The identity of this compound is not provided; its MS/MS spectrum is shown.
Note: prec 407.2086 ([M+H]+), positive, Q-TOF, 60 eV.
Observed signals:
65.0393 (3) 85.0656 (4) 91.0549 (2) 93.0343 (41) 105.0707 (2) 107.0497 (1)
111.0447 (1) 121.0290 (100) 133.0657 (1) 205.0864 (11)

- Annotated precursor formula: C23H27N4O3+
- Assign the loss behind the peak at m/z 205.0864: C11H14N4
- Give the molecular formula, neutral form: C23H26N4O3
- Can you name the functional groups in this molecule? amide; benzene ring; pyridine; piperidine
- Annotated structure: O=C(c1cccc(OCC2CCCO2)c1)N1CCC(c2nnc3ccccn23)CC1
- Identify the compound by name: 1-{3-[(oxolan-2-yl)methoxy]benzoyl}-4-{[1,2,4]triazolo[4,3-a]pyridin-3-yl}piperidine
